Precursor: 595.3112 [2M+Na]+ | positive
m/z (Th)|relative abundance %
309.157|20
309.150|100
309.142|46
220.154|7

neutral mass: 286.1605
formula: C13H20F2N4O
instrument: Bruker timsTOF Pro 2
collision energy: 40 eV
ccs: 238.5
